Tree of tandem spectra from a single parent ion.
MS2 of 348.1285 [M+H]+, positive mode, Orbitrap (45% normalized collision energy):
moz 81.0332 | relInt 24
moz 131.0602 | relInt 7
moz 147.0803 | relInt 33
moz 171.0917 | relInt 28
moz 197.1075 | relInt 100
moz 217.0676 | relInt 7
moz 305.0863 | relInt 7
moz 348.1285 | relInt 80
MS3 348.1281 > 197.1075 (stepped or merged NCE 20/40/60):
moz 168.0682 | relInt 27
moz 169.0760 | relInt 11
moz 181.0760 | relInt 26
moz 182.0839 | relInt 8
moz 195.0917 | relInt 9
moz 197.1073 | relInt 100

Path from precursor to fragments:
C19H18N5S+ -(C6H5N3S)-> C13H13N2+
{"formula": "C19H17N5S", "smiles": "c1cc2cccnc2nc1C1CCN(c2nc3cnccc3s2)CC1"}
